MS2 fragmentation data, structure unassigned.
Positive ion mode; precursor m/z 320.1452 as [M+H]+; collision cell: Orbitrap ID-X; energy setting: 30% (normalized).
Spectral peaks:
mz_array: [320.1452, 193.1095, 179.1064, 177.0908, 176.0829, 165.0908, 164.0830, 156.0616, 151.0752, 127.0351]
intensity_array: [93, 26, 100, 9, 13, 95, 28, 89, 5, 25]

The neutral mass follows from [M+H]+ as 320.1452 - 1.0073 = 319.1379 Da.
Within 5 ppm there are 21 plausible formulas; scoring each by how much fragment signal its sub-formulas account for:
C12H21N3O7 -0.1 ppm, 94%
C18H19F2NO2 -1.4 ppm, 100%
C9H22FN3O8 -3.7 ppm, 79%
C13H22FN3O3S +4.2 ppm, 94%
Given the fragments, C18H19F2NO2 is the most plausible formula (-1.4 ppm; RDBE 9).
Key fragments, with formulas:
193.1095 C11H15NO2+, loss of C7H5F2
179.1064 C11H15O2+, loss of C7H5F2N
176.0829 C11H12O2+, loss of C7H8F2N
165.0908 C10H13O2+, loss of C8H7F2N
164.0830 C10H12O2+, loss of C8H8F2N
156.0616 C8H8F2N+, loss of C10H12O2
127.0351 C7H5F2+, loss of C11H15NO2
Interpreted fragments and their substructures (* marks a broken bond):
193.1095 *N1CCc2cc(OC)c(OC)cc2C1
179.1064 *CCc1cc(OC)c(OC)cc1C*
176.0829 *CCc1cc(OC)c(OC)cc1C*
127.0351 *Cc1cc(F)cc(F)c1
In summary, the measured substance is COc1cc2c(cc1OC)CN(Cc1cc(F)cc(F)c1)CC2, of composition C18H19F2NO2.
